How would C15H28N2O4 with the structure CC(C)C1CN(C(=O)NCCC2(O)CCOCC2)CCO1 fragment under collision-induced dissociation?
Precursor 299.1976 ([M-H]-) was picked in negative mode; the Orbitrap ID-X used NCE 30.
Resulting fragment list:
299.197 (4, C15H27N2O4-), 170.082 (100, C8H12NO3-), 128.108 (6, C7H14NO-), 71.050 (26, C4H7O-), 41.998 (90, CNO-)
